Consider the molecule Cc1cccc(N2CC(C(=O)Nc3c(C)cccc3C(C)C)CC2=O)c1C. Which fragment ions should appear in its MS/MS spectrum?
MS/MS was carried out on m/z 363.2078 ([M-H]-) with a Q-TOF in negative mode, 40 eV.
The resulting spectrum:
148.113 / 0.07 <C10H14N->
174.092 / 0.04 <C11H12NO->
184.113 / 0.22 <C13H14N->
186.128 / 0.04 <C13H16N->
202.087 / 0.02 <C12H12NO2->
202.123 / 0.82 <C13H16NO->
212.108 / 0.09 <C14H14NO->
216.141 / 0.03
230.118 / 1.00 <C14H16NO2->
Ion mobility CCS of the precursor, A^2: 207.8
